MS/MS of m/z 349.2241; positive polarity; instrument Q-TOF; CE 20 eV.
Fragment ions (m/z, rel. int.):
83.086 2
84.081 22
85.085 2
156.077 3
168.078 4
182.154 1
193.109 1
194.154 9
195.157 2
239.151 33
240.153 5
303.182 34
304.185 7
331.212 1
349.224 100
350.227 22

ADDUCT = [M+H]+
FORMULA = C18H28N4O3
SMILES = CCOC(=O)c1c[nH]n(C2CCN(C(=O)CC3CCCC3)CC2)c1=N
NAME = ethyl 2-[1-(2-cyclopentylacetyl)piperidin-4-yl]-3-imino-2,3-dihydro-1H-pyrazole-4-carboxylate
